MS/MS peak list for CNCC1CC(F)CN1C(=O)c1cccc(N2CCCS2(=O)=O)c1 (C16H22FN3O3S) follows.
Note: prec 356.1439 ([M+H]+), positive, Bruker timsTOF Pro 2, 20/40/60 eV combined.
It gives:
# m/z (Th)	Rel. Int.
356.145	100
327.100	7
325.102	83
255.080	4
233.109	48
226.036	4
224.038	68
196.044	11
147.068	3
146.061	3
132.082	6
132.045	27
131.073	4
130.066	3
117.058	11
105.071	6
104.050	33
102.072	13
78.034	4
77.039	5
